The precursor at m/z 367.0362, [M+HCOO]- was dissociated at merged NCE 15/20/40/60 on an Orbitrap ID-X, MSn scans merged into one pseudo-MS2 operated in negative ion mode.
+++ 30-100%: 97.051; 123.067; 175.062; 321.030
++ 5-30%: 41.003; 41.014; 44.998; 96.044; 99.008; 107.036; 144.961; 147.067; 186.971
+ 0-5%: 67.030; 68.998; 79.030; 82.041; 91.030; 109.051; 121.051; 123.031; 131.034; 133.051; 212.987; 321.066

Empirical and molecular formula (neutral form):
C14H12Cl2N4O
Suggested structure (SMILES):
Cc1nc(NCc2ccc(-c3cc(Cl)cc(Cl)c3)o2)n[nH]1
